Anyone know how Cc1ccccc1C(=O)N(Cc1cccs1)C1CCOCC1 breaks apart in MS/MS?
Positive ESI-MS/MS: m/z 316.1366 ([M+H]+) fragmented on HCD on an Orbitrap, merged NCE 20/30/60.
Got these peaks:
316.1364	23	C18H22NO2S+
152.0698	3
147.0437	4
135.0436	99
119.0489	39	C8H7O+
97.0103	100	C5H5S+
95.0488	7	C6H7O+
91.0539	5	C7H7+
79.0539	3	C6H7+
53.0384	3	C4H5+
